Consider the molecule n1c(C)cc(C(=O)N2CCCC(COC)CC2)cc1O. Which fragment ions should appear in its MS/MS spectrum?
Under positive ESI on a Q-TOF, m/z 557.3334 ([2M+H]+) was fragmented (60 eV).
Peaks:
mz: [136.0404, 279.1709, 247.1446, 177.0664, 108.0450, 110.0969, 165.0668]
intensity: [100, 61, 18, 17, 16, 9, 6]
ion: ["C7H6NO2+", "C15H23N2O3+", "C14H19N2O2+", "C9H9N2O2+", "C6H6NO+", "C7H12N+", "C8H9N2O2+"]
